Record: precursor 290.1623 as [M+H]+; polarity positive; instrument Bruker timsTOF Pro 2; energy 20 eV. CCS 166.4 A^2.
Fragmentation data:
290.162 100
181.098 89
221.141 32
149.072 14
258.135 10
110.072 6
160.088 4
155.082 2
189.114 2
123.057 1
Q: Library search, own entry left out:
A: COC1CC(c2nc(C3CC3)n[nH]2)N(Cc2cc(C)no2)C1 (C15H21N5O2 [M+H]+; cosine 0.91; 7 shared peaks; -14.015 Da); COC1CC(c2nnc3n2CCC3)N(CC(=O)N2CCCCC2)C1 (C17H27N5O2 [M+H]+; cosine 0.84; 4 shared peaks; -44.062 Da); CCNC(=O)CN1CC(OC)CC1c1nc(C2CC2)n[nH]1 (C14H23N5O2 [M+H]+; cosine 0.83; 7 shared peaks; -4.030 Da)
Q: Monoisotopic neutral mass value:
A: 289.1539
Q: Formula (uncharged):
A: C14H19N5O2
Q: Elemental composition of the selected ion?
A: C14H20N5O2+
Q: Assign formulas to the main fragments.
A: 258.135 C13H16N5O+; 221.141 C11H17N4O+; 181.098 C9H13N2O2+; 160.088 C9H10N3+; 149.072 C8H9N2O+; 110.072 C5H8N3+
Q: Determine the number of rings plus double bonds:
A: 8
Q: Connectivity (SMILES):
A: COC1CC(c2nc(C3CC3)n[nH]2)N(Cc2ccon2)C1
